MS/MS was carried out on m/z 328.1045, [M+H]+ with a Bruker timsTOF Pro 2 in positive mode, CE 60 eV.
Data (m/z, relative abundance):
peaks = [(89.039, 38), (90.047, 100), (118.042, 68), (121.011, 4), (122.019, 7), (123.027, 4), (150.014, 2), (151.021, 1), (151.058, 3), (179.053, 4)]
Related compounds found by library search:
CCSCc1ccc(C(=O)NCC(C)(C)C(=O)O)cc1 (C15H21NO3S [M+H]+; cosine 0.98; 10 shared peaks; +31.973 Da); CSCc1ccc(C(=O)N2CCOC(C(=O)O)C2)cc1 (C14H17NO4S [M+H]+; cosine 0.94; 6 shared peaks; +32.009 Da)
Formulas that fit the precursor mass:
C9H19Cl2N7O2 (-1.5 ppm), C16H9N9 (-2.7 ppm), C15H21NO3S2 (+2.9 ppm), C18H12F3N3 (-3.4 ppm), C9H18ClN5O6 (+8.1 ppm); 56 CHNOPSFCl formulas within 10 ppm
So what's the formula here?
C15H21NO3S2
Calculated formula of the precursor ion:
C15H22NO3S2+
SMILES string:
CCSCc1ccc(C(=O)N2CCCS(=O)(=O)CC2)cc1
